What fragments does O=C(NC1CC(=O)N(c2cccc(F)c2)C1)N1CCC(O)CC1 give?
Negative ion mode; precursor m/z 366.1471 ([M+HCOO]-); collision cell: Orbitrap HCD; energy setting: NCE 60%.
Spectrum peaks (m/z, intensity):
• 41.998|30 = CNO-
• 44.998|100
• 110.041|3 = C6H5FN-
• 134.041|4 = C8H5FN-
• 176.051|20
• 177.046|21
